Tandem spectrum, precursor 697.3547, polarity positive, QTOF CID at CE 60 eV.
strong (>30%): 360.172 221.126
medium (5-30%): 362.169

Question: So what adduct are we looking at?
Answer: [2M+Na]+
Question: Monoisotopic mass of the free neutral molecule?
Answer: 337.1824
Question: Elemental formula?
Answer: C17H27N3O2S
Question: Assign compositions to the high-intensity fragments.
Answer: 221.126 C10H18N2NaO2+
Question: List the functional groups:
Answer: amide, lactam, thiazole
Question: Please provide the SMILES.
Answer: Cc1nc(C)c(C(C)N(C)C(=O)CC(C)N2CCCCC2=O)s1
